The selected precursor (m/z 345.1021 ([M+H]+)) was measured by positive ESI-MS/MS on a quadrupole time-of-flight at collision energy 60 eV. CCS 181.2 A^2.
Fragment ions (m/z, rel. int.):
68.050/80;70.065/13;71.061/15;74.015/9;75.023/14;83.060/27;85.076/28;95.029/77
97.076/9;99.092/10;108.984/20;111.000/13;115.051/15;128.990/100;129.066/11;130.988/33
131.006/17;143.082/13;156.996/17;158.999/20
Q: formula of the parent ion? C15H19ClFN2O4+
Loss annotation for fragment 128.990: C9H16N2O4
Proposed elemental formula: C15H18ClFN2O4
Write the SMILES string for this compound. O(CC)C(=O)N1CCN(C(=O)COc2ccc(F)cc2Cl)CC1
